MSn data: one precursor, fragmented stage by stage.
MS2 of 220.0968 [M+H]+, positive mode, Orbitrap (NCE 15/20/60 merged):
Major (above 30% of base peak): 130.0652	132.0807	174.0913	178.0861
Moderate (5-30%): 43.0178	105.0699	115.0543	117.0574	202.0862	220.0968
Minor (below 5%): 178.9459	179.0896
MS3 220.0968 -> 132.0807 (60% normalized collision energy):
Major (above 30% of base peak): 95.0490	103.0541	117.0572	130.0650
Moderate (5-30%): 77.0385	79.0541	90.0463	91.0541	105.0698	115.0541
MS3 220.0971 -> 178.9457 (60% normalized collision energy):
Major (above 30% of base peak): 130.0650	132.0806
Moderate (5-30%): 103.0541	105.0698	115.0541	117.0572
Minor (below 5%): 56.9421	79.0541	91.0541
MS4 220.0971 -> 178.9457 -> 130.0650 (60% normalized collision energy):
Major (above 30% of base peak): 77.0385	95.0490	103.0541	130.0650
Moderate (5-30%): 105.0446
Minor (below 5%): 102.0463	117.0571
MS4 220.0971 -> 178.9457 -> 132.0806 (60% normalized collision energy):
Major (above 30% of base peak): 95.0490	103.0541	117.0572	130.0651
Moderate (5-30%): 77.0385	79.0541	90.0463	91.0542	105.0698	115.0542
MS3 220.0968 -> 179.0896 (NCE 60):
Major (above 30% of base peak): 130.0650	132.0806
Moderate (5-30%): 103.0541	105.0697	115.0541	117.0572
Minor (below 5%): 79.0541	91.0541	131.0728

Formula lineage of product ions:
C12H14NO3+ -(C3H4O3)-> C9H10N+
formula: C12H13NO3
smiles: CC(=O)N1Cc2ccccc2CC1C(=O)O
